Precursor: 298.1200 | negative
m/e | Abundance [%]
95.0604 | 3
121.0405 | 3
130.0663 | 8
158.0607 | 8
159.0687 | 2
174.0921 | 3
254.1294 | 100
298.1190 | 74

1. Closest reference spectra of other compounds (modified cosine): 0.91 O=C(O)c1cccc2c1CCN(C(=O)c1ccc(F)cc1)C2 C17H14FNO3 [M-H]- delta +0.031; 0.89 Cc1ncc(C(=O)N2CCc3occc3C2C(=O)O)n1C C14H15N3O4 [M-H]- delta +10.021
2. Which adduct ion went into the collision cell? [M-H]-
3. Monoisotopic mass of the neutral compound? 299.1270
4. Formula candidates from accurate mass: C16H17N3O3 (+1.0 ppm), C14H22NO4P (-4.6 ppm), C15H22ClNO3 (-5.2 ppm), C12H23ClFNO4 (-9.0 ppm); 32 CHNOPSFCl formulas within 10 ppm
5. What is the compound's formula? C16H17N3O3
6. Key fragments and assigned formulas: 254.1294 C15H16N3O-, 158.0607 C10H8NO-, 130.0663 C9H8N-
7. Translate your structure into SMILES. Cn1cc(CC(=O)N2CCc3c(cccc3C(=O)O)C2)cn1
8. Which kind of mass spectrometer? Bruker timsTOF Pro 2
9. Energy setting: 20 eV
10. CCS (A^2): 190.6
